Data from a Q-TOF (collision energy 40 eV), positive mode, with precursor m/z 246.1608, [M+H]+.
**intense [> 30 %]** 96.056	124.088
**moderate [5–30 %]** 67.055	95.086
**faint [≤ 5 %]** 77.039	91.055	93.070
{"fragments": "124.088 C6H10N3+, 96.056 C4H6N3+, 95.086 C7H11+, 93.070 C7H9+, 67.055 C5H7+", "formula": "C14H19N3O", "smiles": "n1ccc2n1CCCN2C(=O)C1CC2(CCC2)C1"}
